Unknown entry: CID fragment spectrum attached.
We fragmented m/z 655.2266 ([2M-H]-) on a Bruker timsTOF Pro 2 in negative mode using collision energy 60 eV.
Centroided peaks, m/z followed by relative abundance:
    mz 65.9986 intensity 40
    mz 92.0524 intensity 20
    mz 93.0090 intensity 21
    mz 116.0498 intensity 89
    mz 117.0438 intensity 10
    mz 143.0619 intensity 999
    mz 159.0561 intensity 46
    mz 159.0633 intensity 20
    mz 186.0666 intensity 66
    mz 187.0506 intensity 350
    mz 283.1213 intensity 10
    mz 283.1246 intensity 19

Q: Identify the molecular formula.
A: C16H16N4O4
Q: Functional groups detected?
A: carboxylic acid, amide, lactam, benzene ring, pyrazole
Q: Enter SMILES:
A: CN1CC(NC(=O)c2cc(C(=O)O)nn2-c2ccccc2)CC1=O
